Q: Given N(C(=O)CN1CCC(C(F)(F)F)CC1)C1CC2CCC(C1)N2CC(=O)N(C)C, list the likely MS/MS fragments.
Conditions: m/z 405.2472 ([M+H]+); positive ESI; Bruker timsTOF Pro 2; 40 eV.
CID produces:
Major at m/z 166.085 [C7H11F3N+] 195.150.
Moderate at m/z 82.066 [C5H8N+] 122.097 [C8H12N+] 251.138 [C11H18F3N2O+] 303.169 [C15H22F3N2O+] 405.249 [C19H32F3N4O2+].
Minor at m/z 332.195 [C16H25F3N3O+].
